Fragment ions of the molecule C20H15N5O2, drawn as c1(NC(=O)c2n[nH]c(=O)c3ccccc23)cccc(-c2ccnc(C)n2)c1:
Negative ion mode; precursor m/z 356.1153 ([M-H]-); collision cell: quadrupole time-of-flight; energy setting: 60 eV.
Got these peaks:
- LARGE: 145.041 [C8H5N2O-]
- MEDIUM: 102.034 [C7H4N-], 117.045 [C7H5N2-]
- SMALL: 127.029 [C8H3N2-], 118.031 [C7H4NO-]
Collision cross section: 194.8
